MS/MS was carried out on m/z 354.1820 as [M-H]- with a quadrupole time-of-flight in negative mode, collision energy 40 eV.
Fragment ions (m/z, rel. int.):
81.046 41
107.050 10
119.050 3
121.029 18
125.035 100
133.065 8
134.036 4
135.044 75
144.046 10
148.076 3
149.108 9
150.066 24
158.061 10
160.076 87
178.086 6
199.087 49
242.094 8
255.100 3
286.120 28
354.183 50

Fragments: 286.120 C15H16N3O3-; 199.087 C12H11N2O-; 160.076 C10H10NO-; 135.044 C8H7O2-; 81.046 C4H5N2-
Formula: C20H25N3O3
Rdbe: 10
Smiles: Cc1cc(C(=O)N2CCOC(c3cccc(O)c3)C2)nn1C(C)C1CC1
